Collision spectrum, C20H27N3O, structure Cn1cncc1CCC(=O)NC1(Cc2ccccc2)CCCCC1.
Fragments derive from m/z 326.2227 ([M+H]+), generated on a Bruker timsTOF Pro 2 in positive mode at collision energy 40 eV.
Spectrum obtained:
	91.055:5 "C7H7+"
	95.061:51 "C5H7N2+"
	109.077:11 "C6H9N2+"
	110.084:10 "C6H10N2+"
	137.072:12 "C7H9N2O+"
	154.098:100 "C7H12N3O+"
	326.224:19 "C20H28N3O+"
Collision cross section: 182.8
